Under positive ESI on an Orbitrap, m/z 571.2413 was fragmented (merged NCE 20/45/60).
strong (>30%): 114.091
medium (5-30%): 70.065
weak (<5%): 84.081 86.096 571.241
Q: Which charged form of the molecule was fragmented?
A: [M+H]+
Q: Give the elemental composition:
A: C29H30N8O5
Q: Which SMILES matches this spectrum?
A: CCn1c(-c2nonc2N)nc2cnc(Oc3cccc(NC(=O)c4ccc(OCCN5CCOCC5)cc4)c3)cc21
